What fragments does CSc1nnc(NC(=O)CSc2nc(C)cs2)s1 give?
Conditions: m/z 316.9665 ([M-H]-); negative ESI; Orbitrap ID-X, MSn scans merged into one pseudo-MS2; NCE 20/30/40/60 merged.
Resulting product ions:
above 30% of base peak: 57.976 / 66.010 / 129.979 / 138.013 / 211.995. 5-30%: 98.007 / 169.974 / 184.984 / 242.983 / 316.965. below 5%: 41.014 / 52.019 / 79.973 / 112.985 / 114.002 / 141.979 / 145.984 / 162.945.
